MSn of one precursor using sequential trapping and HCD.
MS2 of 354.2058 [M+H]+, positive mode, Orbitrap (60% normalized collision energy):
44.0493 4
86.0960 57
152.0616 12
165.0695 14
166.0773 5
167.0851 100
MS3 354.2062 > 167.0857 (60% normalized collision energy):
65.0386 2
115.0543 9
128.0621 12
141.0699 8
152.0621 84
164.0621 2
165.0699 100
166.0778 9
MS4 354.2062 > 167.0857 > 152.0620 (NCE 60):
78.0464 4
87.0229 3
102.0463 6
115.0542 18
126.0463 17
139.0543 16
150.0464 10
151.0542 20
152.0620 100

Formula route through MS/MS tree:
C22H28NO3+ -(C9H17NO3)-> C13H11+ -(CH3)-> C12H8+
Q: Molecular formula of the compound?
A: C22H27NO3
Q: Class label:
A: Carboxylic acids and derivatives / Amino acids, peptides, and analogues
Q: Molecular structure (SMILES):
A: COC(=O)C(CC(C)C)NC(=O)CC(c1ccccc1)c1ccccc1
